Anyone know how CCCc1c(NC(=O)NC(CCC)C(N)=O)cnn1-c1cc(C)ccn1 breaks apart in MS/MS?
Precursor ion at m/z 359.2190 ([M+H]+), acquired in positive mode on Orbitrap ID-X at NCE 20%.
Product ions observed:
(72.0807,38%) = C4H10N+ | (117.1021,21%) = C5H13N2O+ | (149.0596,15%) | (217.1446,5%) = C12H17N4+ | (243.1240,100%) = C13H15N4O+ | (247.1437,5%) | (314.1972,89%) = C17H24N5O+ | (342.1910,6%) = C18H24N5O2+
